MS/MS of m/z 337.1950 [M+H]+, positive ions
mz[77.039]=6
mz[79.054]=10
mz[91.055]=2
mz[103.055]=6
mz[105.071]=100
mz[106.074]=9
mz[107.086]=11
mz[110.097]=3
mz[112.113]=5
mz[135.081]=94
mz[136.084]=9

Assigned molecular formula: C18H28N2O2S
Calculated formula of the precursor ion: C18H29N2O2S+
Assign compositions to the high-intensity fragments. 135.081 C9H11O+; 107.086 C8H11+; 105.071 C8H9+; 103.055 C8H7+; 79.054 C6H7+
Fingerprint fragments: 91.055 = benzyl/tropylium, 77.039 = phenyl
Proposed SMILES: CCN1CCC(NC(=O)CSCc2cc(C)ccc2OC)CC1
Structure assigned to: N-(1-ethylpiperidin-4-yl)-2-{[(2-methoxy-5-methylphenyl)methyl]sulfanyl}acetamide
Which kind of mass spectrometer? Bruker timsTOF Pro 2
CE: 40 eV
Collision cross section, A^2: 176.4
